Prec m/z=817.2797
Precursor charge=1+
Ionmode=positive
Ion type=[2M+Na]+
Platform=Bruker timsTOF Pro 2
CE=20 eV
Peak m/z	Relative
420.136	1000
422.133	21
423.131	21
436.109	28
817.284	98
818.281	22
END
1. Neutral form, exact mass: 397.1460
2. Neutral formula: C21H23N3O3S
